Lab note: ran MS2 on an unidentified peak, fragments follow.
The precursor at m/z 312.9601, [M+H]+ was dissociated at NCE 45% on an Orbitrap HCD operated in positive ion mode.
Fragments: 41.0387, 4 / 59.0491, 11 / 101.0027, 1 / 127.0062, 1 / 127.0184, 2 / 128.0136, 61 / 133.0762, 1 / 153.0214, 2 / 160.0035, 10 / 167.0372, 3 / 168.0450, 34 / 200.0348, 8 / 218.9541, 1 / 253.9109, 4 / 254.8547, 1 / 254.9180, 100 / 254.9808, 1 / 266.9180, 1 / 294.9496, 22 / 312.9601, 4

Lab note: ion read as [M+H]+, so M = 312.9601 - 1.0073 = 311.9528 Da.
Allowing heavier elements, C8H10ClIN2O fits at +0.6 ppm (RDBE 4).
Annotated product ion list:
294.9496 C8H9ClIN2+, loss of water (H2O)
254.9180 C5H5ClIN2+, loss of C3H6O
168.0450 C8H9ClN2+, loss of H2IO
59.0491 C3H7O+, loss of C5H4ClIN2
41.0387 C3H5+, loss of C5H6ClIN2O
Fragment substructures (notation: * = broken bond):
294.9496 *CC(C)Nc1cc(I)c(Cl)cn1
254.9180 *Nc1cc(I)c(Cl)cn1
168.0450 *CC(C)Nc1cc(*)c(Cl)cn1
59.0491 *C(C)CO
The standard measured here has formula C8H10ClIN2O and structure CC(CO)Nc1cc(I)c(Cl)cn1.
